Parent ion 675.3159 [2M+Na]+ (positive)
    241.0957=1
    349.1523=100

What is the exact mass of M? 326.1630
Top-ranked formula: C19H22N2O3
Precursor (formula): C38H44N4NaO6+
Give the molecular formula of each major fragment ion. 349.1523 C19H22N2NaO3+
Functional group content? amide, benzene ring
Deduced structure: Cc1ccccc1CN(C)C(=O)CNC(=O)COc1ccccc1
Compound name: N-({methyl[(2-methylphenyl)methyl]carbamoyl}methyl)-2-phenoxyacetamide
Which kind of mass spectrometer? Bruker timsTOF Pro 2
Collision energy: stepped 20/40/60 eV
Collision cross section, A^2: 262.9
